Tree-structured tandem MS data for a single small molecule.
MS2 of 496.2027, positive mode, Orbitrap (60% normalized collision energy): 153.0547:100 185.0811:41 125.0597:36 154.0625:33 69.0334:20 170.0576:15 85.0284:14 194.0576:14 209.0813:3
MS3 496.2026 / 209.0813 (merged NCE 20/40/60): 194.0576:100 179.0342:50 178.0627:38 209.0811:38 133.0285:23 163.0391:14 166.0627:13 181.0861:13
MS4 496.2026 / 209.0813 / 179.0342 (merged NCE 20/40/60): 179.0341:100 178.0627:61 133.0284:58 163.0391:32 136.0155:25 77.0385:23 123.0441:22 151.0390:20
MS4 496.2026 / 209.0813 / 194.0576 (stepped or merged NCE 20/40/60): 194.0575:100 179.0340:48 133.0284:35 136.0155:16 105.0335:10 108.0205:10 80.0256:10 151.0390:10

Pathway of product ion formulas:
C20H34NO13+, minus C9H21NO9 gives C11H13O4+, minus C2H6 gives C9H7O4+
C20H34NO13+, minus C9H21NO9 gives C11H13O4+, minus CH3 gives C10H10O4+
Adduct	[M+NH4]+
Formula	C20H30O13
Class	Carbohydrates and carbohydrate conjugates
Smiles	OC1C(COC2OCC(O)C(O)C2O)OC(Oc2cc(OC)c(OC)c(OC)c2)C(O)C1O
